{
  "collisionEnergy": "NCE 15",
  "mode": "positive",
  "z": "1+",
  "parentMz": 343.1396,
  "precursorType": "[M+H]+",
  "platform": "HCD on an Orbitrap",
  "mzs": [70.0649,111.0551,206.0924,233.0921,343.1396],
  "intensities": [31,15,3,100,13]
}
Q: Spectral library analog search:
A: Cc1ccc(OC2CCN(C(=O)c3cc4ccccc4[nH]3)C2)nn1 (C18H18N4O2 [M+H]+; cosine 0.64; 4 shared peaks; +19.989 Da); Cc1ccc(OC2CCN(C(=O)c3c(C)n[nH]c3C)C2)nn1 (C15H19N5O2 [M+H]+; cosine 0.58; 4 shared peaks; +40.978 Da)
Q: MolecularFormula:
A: C17H18N4O4
Q: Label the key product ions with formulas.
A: 233.0921 C12H13N2O3+; 206.0924 C10H12N3O2+; 111.0551 C5H7N2O+; 70.0649 C4H8N+
Q: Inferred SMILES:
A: Cc1nccc(OC2CCN(C(=O)Nc3ccc4c(c3)OCO4)C2)n1
